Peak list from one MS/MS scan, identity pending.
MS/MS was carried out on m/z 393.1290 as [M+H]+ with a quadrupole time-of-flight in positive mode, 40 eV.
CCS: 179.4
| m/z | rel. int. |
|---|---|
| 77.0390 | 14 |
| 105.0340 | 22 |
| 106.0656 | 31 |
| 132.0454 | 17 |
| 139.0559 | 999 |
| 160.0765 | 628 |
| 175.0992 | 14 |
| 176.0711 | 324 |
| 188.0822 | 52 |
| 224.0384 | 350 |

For [M+H]+ the neutral molecule weighs 393.1290 - 1.0073 = 392.1217.
Mass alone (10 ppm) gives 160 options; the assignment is C19H21FN2O4S, error +2.8 ppm, RDBE 10.
Interpretation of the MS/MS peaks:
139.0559 C8H8FO+, loss of C11H14N2O3S
106.0656 C7H8N+, loss of C12H14FNO4S
Annotation: COc1ccc(CN(C)S(=O)(=O)c2ccc(N3CCCC3=O)cc2)cc1F, C19H21FN2O4S
